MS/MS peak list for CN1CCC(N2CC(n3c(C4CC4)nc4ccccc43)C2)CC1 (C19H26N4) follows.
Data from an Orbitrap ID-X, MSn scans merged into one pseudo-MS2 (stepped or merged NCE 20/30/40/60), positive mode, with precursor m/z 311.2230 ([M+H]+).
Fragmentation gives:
98.0962 100 C6H12N+
153.1385 93 C9H17N2+
311.2225 63 C19H27N4+
70.0649 51 C4H8N+
96.0807 36 C6H10N+
141.0697 28
55.0541 24 C4H7+
115.0541 18
44.0494 9 C2H6N+
42.0338 6 C2H4N+
125.1072 5 C7H13N2+
94.0650 4 C6H8N+
80.0494 4 C5H6N+
81.0572 3 C5H7N+
110.0963 3 C7H12N+
83.0602 3 C4H7N2+
89.0384 2
127.1226 2 C7H15N2+
68.0493 2 C4H6N+
